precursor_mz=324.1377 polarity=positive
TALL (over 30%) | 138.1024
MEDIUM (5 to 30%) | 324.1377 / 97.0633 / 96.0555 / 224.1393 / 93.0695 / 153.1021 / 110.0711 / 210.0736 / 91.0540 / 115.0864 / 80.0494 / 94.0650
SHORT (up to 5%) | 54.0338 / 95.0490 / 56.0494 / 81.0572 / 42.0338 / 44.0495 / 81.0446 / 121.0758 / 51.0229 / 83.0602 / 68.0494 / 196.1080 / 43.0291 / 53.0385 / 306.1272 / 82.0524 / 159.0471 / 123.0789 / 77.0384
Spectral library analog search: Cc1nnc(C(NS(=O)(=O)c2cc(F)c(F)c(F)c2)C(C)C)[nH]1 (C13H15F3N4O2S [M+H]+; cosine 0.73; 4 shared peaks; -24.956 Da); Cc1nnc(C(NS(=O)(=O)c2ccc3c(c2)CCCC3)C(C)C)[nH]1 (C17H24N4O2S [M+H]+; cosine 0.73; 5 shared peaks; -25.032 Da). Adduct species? [M+H]+. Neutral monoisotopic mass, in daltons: 323.1304. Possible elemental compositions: C15H21N3O3S (+0.2 ppm), C15H19ClFN5 (-2.7 ppm), C10H16F3N7O2 (-4.1 ppm); 20 CHNOPSFCl formulas within 5 ppm. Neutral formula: C15H21N3O3S. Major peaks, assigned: 138.1024 C7H12N3+; 97.0633 C4H7N3+; 96.0555 C4H6N3+. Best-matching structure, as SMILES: c1(C)c(NC(=O)C2CC23CCS(=O)(=O)CC3)n[nH]c1C1CC1. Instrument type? Orbitrap ID-X, MSn scans merged into one pseudo-MS2. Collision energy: NCE 20/30/40/60 merged.
